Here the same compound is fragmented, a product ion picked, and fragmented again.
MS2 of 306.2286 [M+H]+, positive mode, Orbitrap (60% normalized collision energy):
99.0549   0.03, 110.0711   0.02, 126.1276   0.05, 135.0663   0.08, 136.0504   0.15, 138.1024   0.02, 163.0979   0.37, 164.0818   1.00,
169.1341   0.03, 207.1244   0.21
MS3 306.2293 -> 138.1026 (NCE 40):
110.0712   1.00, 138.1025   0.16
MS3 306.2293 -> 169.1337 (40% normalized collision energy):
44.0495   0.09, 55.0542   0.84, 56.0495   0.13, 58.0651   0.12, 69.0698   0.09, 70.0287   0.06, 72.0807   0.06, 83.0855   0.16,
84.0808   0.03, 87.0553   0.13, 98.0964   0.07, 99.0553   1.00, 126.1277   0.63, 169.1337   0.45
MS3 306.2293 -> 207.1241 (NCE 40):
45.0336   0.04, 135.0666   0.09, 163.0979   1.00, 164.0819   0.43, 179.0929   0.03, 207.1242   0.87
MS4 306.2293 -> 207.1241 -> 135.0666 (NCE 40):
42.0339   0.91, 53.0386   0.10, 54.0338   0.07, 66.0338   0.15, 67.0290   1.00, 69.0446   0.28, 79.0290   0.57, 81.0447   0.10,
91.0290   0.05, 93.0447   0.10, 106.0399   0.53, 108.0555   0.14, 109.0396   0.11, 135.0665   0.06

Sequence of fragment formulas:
C16H28N5O+ -(C9H16N2O)-> C7H12N3+
C16H28N5O+ -(C7H11N3)-> C9H17N2O+
C16H28N5O+ -(C6H13N)-> C10H15N4O+ -(C4H8O)-> C6H7N4+
Formula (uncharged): C16H27N5O. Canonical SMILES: C(CN1CCCC(C)C1)NC(=O)c1c(C)nn2c1NCCC2.
